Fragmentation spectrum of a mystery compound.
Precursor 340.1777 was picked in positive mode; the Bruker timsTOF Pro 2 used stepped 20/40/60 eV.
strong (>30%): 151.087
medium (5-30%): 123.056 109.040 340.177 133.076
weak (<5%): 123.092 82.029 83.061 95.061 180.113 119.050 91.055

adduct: [M+H]+
neutral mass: 339.1695
precursor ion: C18H22N5O2+
formula: C18H21N5O2
smiles: c1cccc(C)c1-c1nc(CNC(=O)c2cn(C)nc2C(C)C)no1
